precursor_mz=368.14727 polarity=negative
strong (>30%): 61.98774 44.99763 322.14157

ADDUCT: [M+HCOO]-
FORMULA: C16H17N7O
FRAGMENTS: 322.14157 C16H16N7O-
SMILES: O=C(NCc1nnc2ccc(N3CCCC3)nn12)c1ccncc1
INSTRUMENT: Orbitrap ID-X
COLLISION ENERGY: NCE 20
